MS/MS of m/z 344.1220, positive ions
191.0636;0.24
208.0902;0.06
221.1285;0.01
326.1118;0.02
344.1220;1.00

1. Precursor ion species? [M+H]+
2. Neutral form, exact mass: 343.1155
3. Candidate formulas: C7H18ClF4N7O2 (+0.2 ppm), C18H18FN3OS (-2.2 ppm), C14H27Cl2NO2S (+2.2 ppm); 37 CHNOPSFCl formulas within 5 ppm
4. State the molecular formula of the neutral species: C18H18FN3OS
5. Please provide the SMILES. Cn1cc(-c2cccs2)nc1CCNC(=O)Cc1ccc(F)cc1
6. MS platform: Orbitrap ID-X
7. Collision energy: NCE 20%
